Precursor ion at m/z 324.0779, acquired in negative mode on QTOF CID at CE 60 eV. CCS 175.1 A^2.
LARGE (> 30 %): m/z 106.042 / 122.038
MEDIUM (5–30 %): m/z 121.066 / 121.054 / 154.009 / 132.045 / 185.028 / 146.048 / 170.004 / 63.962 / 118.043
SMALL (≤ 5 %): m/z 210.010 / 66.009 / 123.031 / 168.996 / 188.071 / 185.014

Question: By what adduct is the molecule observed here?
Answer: [M-H]-
Question: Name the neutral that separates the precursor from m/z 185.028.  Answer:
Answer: C4H5N5O
Question: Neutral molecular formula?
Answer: C12H15N5O4S
Question: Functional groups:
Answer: amide, methoxy, aniline nitrogen, sulfonamide, benzene ring
Question: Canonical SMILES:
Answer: CNC(=O)c1nn[nH]c1NS(=O)(=O)c1ccc(OC)c(C)c1
Question: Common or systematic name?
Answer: 5-(4-methoxy-3-methylbenzenesulfonamido)-N-methyl-1H-1,2,3-triazole-4-carboxamide
